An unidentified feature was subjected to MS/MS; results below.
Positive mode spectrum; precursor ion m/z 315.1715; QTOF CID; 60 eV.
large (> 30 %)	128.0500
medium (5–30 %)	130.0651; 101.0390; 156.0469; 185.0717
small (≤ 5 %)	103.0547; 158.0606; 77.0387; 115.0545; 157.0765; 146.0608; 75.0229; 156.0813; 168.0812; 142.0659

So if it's [M+H]+, the molecule itself is 315.1715 - 1.0073 = 314.1642 Da.
Accurate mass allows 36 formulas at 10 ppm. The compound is C18H22N2O3 (+3.8 ppm, 9 rings plus double bonds).
Key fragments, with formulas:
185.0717 C11H9N2O+, loss of C7H14O2
158.0606 C10H8NO+, loss of C8H15NO2
156.0469 C10H6NO+, loss of C8H17NO2
130.0651 C9H8N+, loss of C9H15NO3
128.0500 C9H6N+, loss of C9H17NO3
Rough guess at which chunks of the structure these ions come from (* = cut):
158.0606 *C(=O)c1cncc2ccccc12
156.0469 *C(=O)c1cncc2ccccc12
130.0651 *c1cncc2ccccc12
128.0500 *c1cncc2ccccc12
Conclusion: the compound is COCC1CN(C(=O)c2cncc3ccccc23)CC(C)(C)O1, formula C18H22N2O3.
